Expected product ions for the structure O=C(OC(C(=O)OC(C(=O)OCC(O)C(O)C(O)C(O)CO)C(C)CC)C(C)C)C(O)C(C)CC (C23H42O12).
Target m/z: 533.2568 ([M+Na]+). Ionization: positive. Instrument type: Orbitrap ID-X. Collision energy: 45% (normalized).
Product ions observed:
369.189 100 C17H30NaO7+ | 255.120 83 C11H20NaO5+ | 533.257 80 C23H42NaO12+ | 187.058 56 C6H12NaO5+ | 419.190 51 C17H32NaO10+ | 301.126 37 C12H22NaO7+ | 269.136 21 C12H22NaO5+
